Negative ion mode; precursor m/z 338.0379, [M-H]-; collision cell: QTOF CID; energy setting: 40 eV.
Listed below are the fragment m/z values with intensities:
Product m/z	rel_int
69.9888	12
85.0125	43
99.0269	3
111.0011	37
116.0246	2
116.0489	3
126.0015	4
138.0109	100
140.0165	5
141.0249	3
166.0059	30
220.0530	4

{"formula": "C14H14ClN3O3S", "smiles": "CCc1nnsc1C(=O)N(CC(=O)O)Cc1ccc(Cl)cc1"}
